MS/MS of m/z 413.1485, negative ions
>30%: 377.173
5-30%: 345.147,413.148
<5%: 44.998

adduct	[M+Cl]-
neutral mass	378.1804
formula	C20H22N6O2
precursor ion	C20H22ClN6O2-
smiles	O(C)C1CC(CNC(=O)c2cnc3cnccc3c2)N(c2cc(C)ncn2)C1
name	N-{[(2S,4S)-4-methoxy-1-(6-methylpyrimidin-4-yl)pyrrolidin-2-yl]methyl}-1,7-naphthyridine-3-carboxamide
instrument	Orbitrap ID-X
collision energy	NCE 20%
